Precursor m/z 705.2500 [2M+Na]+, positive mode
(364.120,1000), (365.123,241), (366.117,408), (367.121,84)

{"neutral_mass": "341.1306", "formula": "C16H21ClFN3O2", "fragments": "364.120 C16H21ClFN3NaO2+", "instrument": "Bruker timsTOF Pro 2", "collision_energy": "40 eV", "ccs": "247.2"}
